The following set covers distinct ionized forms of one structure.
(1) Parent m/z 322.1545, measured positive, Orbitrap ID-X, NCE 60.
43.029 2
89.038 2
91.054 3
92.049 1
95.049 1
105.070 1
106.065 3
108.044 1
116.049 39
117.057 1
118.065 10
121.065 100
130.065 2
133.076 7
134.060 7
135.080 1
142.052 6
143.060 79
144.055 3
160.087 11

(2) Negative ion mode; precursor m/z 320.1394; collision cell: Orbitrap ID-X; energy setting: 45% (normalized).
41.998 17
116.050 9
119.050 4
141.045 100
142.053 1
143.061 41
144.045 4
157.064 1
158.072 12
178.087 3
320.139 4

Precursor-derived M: 321.1472 from 322.1545 as [M+H]+; 321.1467 from 320.1394 as [M-H]-.
Q: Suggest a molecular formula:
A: C19H19N3O2
Q: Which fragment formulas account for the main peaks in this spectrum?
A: from the [M-H]- precursor, 158.072 C9H8N3-, 143.061 C9H7N2-, 141.045 C9H5N2-, 116.050 C8H6N-, 41.998 CNO-
Q: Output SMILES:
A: c12ccccc1c(C=NNC(=O)CCc1ccc(OC)cc1)c[nH]2
